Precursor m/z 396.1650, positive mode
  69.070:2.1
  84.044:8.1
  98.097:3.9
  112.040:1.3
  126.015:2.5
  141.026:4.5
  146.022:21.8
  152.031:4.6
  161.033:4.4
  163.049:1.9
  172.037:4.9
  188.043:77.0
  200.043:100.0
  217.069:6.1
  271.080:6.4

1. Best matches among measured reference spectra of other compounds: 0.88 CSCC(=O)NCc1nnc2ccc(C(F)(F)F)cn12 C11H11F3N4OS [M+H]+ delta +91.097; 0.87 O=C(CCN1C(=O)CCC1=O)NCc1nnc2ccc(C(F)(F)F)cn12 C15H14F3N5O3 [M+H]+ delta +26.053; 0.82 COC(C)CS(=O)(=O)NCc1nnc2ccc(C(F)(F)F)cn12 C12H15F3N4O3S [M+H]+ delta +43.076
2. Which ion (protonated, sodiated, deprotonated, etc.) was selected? [M+H]+
3. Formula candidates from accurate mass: C18H20F3N5O2 (+2.1 ppm), C15H24F3N5O2S (-6.5 ppm), C10H21F4N7O5 (+9.3 ppm); 105 CHNOPSFCl formulas within 10 ppm
4. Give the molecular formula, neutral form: C18H20F3N5O2
5. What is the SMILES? O=C(NCc1nnc2ccc(C(F)(F)F)cn12)C1CC(=O)N(C2CCCC2)C1
6. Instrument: Bruker timsTOF Pro 2
7. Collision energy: 60 eV
8. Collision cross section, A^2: 182.9
